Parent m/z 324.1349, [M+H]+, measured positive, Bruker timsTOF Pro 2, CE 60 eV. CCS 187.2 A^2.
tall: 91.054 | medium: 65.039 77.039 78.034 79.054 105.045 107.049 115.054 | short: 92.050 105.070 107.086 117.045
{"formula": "C18H17N3O3", "smiles": "N(Cc1ccccc1OCC)C(=O)c1cc(-c2ccccn2)no1"}
